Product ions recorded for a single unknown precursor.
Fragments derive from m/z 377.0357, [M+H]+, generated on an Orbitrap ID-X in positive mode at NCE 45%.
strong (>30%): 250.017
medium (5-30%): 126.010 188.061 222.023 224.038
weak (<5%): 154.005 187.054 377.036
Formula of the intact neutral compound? C17H11Cl2FN4O. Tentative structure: O=C(Nc1ccccc1Cl)c1ccc(Nc2nc(Cl)ncc2F)cc1.
